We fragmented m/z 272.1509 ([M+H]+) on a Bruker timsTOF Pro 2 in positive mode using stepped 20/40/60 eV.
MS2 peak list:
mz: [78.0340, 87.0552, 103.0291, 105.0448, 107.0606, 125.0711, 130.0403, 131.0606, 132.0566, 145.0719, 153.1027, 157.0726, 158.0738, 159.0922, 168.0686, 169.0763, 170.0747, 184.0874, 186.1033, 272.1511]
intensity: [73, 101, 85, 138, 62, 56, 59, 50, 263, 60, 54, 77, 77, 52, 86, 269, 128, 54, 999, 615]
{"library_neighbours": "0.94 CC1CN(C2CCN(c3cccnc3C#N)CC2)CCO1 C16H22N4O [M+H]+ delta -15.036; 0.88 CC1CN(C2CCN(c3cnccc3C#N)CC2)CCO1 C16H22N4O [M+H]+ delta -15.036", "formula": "C14H17N5O", "fragments": "186.1033 C11H12N3+; 169.0763 C11H9N2+; 168.0686 C11H8N2+; 132.0566 C7H6N3+; 105.0448 C6H5N2+; 103.0291 C6H3N2+; 87.0552 C3H7N2O+; 78.0340 C5H4N+", "smiles": "N#Cc1ncccc1N1CCC(N2CCNC2=O)CC1"}
